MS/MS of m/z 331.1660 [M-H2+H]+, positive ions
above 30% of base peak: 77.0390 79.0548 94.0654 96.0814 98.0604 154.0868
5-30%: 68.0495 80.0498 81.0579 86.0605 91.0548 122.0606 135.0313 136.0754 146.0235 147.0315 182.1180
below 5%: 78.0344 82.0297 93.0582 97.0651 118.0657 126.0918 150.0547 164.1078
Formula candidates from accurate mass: C18H24N2O4 (+2.3 ppm), C16H29FN2S2 (-3.7 ppm), C18H24F4O (-5.9 ppm); 35 CHNOPSFCl formulas within 10 ppm. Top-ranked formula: C18H24N2O4. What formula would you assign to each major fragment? 98.0604 C5H8NO+; 96.0814 C6H10N+; 77.0390 C6H5+. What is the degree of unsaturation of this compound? 8. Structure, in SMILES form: C1CCCN(C(=O)CCC)C1C(=O)Nc1ccc(C)c(C(=O)O)c1. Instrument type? Bruker timsTOF Pro 2. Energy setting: 60 eV. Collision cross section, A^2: 185.4.
